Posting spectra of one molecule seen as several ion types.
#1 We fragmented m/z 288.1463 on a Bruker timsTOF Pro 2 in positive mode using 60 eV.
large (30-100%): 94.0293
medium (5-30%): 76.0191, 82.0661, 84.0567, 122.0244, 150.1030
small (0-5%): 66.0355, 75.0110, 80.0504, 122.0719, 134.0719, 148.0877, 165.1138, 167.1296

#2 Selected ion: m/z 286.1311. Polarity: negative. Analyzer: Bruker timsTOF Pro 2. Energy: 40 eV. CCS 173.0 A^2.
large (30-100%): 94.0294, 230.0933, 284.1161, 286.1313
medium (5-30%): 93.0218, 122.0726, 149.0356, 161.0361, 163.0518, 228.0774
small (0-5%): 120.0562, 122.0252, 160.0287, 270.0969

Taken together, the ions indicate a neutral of 287.1390 from 288.1463 as [M+H]+, 287.1384 from 286.1311 as [M-H]-.
FORMULA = C14H17N5O2
FRAGMENTS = from the [M-H]- precursor, 163.0518 C8H7N2O2-; 161.0361 C8H5N2O2-; 149.0356 C7H5N2O2-; 122.0726 C6H8N3-; 94.0294 C5H4NO-
SMILES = Cn1cnnc1C1CCN(C(=O)c2cncc(O)c2)CC1
